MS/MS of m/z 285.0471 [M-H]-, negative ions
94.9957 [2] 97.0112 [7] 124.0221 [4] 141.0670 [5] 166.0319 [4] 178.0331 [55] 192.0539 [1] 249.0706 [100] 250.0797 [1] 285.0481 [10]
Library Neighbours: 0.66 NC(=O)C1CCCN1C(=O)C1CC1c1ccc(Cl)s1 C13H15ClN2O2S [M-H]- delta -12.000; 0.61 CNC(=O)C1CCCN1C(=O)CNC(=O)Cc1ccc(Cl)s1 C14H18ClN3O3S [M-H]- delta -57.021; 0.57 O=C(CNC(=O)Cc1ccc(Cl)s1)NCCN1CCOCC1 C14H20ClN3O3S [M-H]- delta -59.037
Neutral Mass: 286.0543
Formula: C12H15ClN2O2S
Fragments: 249.0706 C12H13N2O2S-; 178.0331 C9H8NOS-; 166.0319 C8H8NOS-; 141.0670 C6H9N2O2-; 124.0221 C6H6NS-; 97.0112 C5H5S-
Neutral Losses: ClH (hydrogen chloride) to 249.0706
Smiles: O=C1CCC(C(=O)NCCc2ccc(Cl)s2)CN1
Name: N-[2-(5-chlorothiophen-2-yl)ethyl]-6-oxopiperidine-3-carboxamide
Instrument: Bruker timsTOF Pro 2
Collision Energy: stepped 20/40/60 eV
Ccs: 166.8
